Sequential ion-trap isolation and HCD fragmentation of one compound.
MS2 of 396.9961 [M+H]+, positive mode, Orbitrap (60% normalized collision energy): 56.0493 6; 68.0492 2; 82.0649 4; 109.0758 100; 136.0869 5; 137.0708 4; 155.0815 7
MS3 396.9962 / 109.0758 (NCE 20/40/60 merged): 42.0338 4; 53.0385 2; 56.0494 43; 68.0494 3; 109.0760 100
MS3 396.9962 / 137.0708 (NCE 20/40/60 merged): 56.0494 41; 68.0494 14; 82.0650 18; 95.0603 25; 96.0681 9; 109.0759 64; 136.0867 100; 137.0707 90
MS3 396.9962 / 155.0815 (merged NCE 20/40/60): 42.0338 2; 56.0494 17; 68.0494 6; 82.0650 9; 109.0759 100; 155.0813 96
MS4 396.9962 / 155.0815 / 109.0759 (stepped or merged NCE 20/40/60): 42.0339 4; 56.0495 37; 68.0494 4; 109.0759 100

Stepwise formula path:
C14H14BrN4O3S+, minus C8H5BrN2O3S gives C6H9N2+
C14H14BrN4O3S+, minus C7H5BrN2O2S gives C7H9N2O+
FORMULA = C14H13BrN4O3S
SMILES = Cc1c(CC(=O)NS(=O)(=O)c2cc(Br)cc(C#N)c2)cnn1C
